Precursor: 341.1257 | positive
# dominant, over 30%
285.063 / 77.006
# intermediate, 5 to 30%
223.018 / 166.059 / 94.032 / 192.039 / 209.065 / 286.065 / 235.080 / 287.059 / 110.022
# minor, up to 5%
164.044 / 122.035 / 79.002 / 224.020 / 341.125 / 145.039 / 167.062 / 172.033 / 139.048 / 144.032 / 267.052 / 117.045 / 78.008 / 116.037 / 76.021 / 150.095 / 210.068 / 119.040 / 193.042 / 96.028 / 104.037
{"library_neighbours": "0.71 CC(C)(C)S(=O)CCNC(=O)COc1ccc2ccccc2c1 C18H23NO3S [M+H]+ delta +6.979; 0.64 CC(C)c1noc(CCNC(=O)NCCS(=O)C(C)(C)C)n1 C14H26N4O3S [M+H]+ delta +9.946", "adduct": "[M+H]+", "formula": "C12H19F3N4O2S", "neutral_losses": "C4H8 (butene) to 285.063", "groups": "urea; pyrazole; trifluoromethyl", "smiles": "CC(C)(C)S(=O)CCNC(=O)Nc1cnn(CC(F)(F)F)c1", "instrument": "Bruker timsTOF Pro 2", "collision_energy": "20/40/60 eV combined", "ccs": "176.3"}
